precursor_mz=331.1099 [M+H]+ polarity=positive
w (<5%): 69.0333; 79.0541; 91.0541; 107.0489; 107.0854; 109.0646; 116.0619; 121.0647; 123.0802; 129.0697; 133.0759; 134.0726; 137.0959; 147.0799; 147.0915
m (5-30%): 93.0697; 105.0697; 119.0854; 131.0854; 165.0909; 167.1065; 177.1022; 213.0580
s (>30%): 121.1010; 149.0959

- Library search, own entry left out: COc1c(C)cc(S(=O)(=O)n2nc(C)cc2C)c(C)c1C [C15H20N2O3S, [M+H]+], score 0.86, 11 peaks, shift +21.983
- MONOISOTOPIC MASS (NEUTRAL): 330.1038
- Possible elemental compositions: C11H21Cl2FN4O2 (+0.2 ppm), C12H19ClN6OS (-1.0 ppm), C10H23N2O6PS (+3.6 ppm), C17H18N2O3S (-3.6 ppm); 35 CHNOPSFCl formulas within 5 ppm
- Suggest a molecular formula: C17H18N2O3S
- Major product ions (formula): 213.0580 C10H13O3S+; 149.0959 C10H13O+; 131.0854 C10H11+; 121.1010 C9H13+; 119.0854 C9H11+
- Substructure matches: methoxy, benzene ring, imidazole
- Deduced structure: COc1c(C)cc(S(=O)(=O)n2cnc3ccccc32)c(C)c1C
- Instrument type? Orbitrap ID-X
- Collision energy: 30% (normalized)
